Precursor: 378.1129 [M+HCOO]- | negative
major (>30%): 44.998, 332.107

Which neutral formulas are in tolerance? C16H19N3O3S (0.0 ppm), C10H18F3N3O6 (-0.2 ppm), C14H13F2N7O (-0.8 ppm), C11H20ClN7OS (+2.5 ppm), C9H13F6N7 (+3.1 ppm); 34 CHNOPSFCl formulas within 5 ppm. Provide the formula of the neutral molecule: C16H19N3O3S. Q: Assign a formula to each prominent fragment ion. 332.107 C16H18N3O3S-, 44.998 CHO2-. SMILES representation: COC(=O)N1CCC(CNC(=O)c2ccc3ncsc3c2)CC1. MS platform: Orbitrap ID-X. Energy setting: NCE 20%.
